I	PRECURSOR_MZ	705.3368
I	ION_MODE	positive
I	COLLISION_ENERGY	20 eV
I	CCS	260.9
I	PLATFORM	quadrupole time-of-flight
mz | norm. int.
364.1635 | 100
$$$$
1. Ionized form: [2M+Na]+
2. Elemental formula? C19H23N3O3
3. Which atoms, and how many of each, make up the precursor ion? C38H46N6NaO6+
